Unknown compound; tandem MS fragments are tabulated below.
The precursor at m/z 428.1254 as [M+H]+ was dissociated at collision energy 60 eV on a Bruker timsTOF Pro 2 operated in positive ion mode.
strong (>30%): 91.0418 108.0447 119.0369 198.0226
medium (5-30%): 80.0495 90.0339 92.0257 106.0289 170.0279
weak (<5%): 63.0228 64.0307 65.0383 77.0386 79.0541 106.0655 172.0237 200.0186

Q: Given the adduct [M+H]+, what is the neutral mass? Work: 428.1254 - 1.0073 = 427.1181 Da.
Formula: C19H20F3N3O3S, +0.9 ppm, RDBE 10 (one of 223 candidates at 10 ppm).
Explaining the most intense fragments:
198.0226 C8H8NO3S+, loss of C11H13F3N2
119.0369 C7H5NO+, loss of C12H16F3N2O2S
91.0418 C6H5N+, loss of C13H16F3N2O3S
90.0339 C6H4N+, loss of C13H17F3N2O3S
80.0495 C5H6N+, loss of C14H15F3N2O3S
Substructures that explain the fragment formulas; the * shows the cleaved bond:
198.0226 *C(=O)c1cccc(NS(C)(=O)=O)c1
119.0369 *Nc1cccc(C(*)=O)c1
91.0418 *Nc1cccc(*)c1
90.0339 *Nc1cccc(*)c1
This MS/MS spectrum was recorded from CS(=O)(=O)Nc1cccc(C(=O)N2CCN(c3cccc(C(F)(F)F)c3)CC2)c1, which has the formula C19H20F3N3O3S.
Other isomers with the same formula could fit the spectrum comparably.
